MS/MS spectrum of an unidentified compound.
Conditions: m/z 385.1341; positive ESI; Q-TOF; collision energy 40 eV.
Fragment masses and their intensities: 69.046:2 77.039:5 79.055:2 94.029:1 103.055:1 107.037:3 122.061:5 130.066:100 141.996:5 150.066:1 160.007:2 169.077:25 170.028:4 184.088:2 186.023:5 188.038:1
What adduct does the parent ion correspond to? [M+H]+. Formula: C19H20N4O3S. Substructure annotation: aniline nitrogen, sulfonamide, benzene ring, pyridine, imidazole. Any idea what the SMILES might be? CCOc1ccc(S(=O)(=O)N2CC(n3ccnc3)Cc3ccccc32)cn1. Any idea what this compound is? 1-[(6-ethoxypyridin-3-yl)sulfonyl]-3-(1H-imidazol-1-yl)-1,2,3,4-tetrahydroquinoline.
